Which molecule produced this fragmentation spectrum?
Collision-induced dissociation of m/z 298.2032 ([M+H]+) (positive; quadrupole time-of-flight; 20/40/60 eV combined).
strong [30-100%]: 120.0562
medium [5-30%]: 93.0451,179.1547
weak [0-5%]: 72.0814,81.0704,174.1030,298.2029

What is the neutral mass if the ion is [M+H]+? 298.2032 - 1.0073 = 297.1959 Da.
A 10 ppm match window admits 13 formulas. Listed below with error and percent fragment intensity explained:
C14H24FN5O -1.9 ppm, 99%
C17H23N5 +1.9 ppm, 100%
C16H28ClN3 -4.2 ppm, 27%
C14H27N5S -9.4 ppm, 99%
Consensus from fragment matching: C17H23N5 (+1.9 ppm error, RDBE 9).
Peak-by-peak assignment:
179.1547 C11H19N2+, loss of C6H5N3
120.0562 C6H6N3+, loss of C11H18N2
93.0451 C5H5N2+, loss of C12H19N3
Portions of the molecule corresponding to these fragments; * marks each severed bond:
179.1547 *C(NC1CCCC(C#N)C1)C(C)C
120.0562 *c1nnc2ccccn12
So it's CC(C)C(NC1CCCC(C#N)C1)c1nnc2ccccn12, which fits C17H23N5.
